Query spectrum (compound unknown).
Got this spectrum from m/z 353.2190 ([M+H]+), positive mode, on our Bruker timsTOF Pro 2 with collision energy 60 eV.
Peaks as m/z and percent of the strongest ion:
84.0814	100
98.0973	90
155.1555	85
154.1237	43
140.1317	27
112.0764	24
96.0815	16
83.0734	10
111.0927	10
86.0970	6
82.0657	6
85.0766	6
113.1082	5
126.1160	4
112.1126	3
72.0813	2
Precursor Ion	C17H29N4O4+
Formula	C17H28N4O4
Rdbe	6
Smiles	CCCN1CCN(Cc2nnc(C3(OC)CCOC3)o2)C(C)(C)C1=O
Name	4-{[5-(3-methoxyoxolan-3-yl)-1,3,4-oxadiazol-2-yl]methyl}-3,3-dimethyl-1-propylpiperazin-2-one
